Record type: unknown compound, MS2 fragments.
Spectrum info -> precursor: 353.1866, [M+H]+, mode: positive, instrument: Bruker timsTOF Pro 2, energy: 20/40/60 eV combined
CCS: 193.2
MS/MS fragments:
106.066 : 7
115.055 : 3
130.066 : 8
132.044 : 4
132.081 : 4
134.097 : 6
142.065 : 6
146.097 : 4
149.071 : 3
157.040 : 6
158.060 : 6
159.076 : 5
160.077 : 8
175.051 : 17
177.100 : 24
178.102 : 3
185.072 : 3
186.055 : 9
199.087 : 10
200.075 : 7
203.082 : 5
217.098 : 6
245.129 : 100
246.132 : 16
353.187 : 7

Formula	C21H24N2O3
Groups	amide; benzene ring
Smiles	Cc1ccc(OCCCC(=O)N2CCCc3c(C(N)=O)cccc32)cc1
